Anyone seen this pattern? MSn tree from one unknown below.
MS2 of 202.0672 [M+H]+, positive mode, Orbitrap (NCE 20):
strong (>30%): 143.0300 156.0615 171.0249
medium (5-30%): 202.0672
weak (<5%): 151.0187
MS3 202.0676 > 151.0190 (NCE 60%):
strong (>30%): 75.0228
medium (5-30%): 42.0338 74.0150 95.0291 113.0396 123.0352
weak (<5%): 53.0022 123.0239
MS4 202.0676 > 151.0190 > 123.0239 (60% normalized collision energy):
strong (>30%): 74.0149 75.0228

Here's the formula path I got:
C9H10F2NO2+ -(CH6FN)-> C8H4FO2+ -(CO)-> C7H4FO+
{"formula": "C9H9F2NO2", "smiles": "CNC(C(=O)O)c1ccc(F)cc1F"}
